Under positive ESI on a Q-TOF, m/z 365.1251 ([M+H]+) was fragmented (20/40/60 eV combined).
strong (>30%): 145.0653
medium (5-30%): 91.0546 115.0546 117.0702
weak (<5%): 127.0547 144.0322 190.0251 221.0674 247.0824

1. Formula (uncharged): C19H16N4O4
2. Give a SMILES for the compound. c1ccc2cc(C(C)N(C)C(=O)c3n[nH]c4ccc([N+](=O)[O-])cc34)oc2c1
